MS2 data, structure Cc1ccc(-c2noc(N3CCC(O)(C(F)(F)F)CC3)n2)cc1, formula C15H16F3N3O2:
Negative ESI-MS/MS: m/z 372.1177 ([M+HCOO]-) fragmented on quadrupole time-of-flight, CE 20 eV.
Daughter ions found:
174.067 44
256.110 100
326.113 9
Ion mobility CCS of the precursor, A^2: 188.8
